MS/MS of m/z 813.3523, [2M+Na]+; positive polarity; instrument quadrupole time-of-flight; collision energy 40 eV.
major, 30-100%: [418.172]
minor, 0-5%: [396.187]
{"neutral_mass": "395.1821", "formula": "C20H24F3N3O2"}
